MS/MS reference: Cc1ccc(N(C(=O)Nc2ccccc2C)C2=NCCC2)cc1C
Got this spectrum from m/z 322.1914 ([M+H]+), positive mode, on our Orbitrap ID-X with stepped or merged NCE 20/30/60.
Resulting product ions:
>30%	189.138
5-30%	68.049; 157.088; 172.112; 322.191
<5%	105.070; 122.096; 146.096
